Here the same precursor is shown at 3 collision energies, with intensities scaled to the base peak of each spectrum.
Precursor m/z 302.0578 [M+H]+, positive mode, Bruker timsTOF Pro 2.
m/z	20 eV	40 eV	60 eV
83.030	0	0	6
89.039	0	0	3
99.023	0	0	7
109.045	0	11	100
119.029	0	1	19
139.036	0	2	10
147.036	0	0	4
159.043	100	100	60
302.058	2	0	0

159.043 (C8H6F3+) is most intense at low collision energy but is overtaken by 109.045 (C7H6F+) at high collision energy.
- Anyone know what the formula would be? C12H10F3N3OS
- Which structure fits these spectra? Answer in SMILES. CN(Cc1cccc(C(F)(F)F)c1)C(=O)c1cnsn1
